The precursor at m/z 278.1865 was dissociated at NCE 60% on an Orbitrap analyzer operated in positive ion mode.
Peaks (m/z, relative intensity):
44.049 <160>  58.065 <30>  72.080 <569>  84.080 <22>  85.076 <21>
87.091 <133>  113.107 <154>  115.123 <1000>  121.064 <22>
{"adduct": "[M+H]+", "formula": "C15H23N3O2", "smiles": "C1CN(C(=O)NCCc2ccc(O)cc2)CCN1CC"}
